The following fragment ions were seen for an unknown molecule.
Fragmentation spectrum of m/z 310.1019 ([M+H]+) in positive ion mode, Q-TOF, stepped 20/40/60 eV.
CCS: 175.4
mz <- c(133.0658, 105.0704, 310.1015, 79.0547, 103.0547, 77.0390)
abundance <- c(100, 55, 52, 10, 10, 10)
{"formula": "C17H15N3OS", "smiles": "Cc1ccc(C)c(C(=O)Nc2nc(-c3ccccc3)ns2)c1"}
